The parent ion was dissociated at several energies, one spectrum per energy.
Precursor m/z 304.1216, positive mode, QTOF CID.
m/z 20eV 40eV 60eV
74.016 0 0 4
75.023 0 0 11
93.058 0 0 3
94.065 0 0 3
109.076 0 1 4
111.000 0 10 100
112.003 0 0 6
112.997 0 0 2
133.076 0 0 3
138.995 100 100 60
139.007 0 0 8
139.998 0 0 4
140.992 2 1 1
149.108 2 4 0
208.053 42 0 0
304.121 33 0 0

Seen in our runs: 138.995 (C7H4ClO+) tops the low-energy scan, 111.000 (C6H4Cl+) tops the high-energy scan.
{"adduct": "[M+H]+", "fragments": "208.053 C11H11ClNO+, 138.995 C7H4ClO+, 111.000 C6H4Cl+, 75.023 C6H3+", "formula": "C16H18ClN3O", "smiles": "Cc1n[nH]c(C)c1C1CCCN1C(=O)c1ccccc1Cl"}
